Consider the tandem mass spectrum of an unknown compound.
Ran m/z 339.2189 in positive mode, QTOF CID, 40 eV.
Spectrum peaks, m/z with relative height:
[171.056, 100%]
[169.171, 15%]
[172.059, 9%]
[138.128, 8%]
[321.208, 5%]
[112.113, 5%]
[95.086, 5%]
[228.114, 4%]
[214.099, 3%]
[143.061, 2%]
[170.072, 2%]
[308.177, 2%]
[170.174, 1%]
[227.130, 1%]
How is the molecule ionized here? [M+H]+
Chemical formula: C20H26N4O
Best-matching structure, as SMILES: CN1CCN(C(=O)c2ccccc2-c2ncc[nH]2)CC12CCCCC2
Structure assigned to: 4-[2-(1H-imidazol-2-yl)benzoyl]-1-methyl-1,4-diazaspiro[5.5]undecane
